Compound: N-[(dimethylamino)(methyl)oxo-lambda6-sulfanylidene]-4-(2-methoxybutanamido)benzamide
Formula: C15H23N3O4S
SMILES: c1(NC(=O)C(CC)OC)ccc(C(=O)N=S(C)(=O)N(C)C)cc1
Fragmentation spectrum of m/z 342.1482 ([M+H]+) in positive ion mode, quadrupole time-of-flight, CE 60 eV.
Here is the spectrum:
73.0657 (11, C4H9O+), 90.0346 (3, C6H4N+), 92.0503 (51, C6H6N+), 117.0573 (4, C8H7N+), 119.0609 (3), 120.0451 (100, C7H6NO+), 131.0733 (2, C9H9N+), 146.0250 (7, C8H4NO2+), 160.0766 (10, C10H10NO+)
